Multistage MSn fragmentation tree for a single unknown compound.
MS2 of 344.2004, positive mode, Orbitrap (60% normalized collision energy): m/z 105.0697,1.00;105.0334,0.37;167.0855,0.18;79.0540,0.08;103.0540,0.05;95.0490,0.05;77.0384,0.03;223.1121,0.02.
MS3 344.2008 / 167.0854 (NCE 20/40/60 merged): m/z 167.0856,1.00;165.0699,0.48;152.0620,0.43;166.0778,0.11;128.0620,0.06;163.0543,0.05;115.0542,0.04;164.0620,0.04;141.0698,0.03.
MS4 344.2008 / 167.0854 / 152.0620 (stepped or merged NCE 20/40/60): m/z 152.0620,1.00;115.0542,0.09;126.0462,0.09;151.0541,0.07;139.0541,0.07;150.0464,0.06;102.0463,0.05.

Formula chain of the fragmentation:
C24H26NO+, minus C11H15NO gives C13H11+, minus CH3 gives C12H8+
Q: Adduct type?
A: [M+H]+
Q: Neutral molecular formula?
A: C24H25NO
Q: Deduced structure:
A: C1CC(C(O)(c2ccccc2)c2ccccc2)N1C(C)c1ccccc1
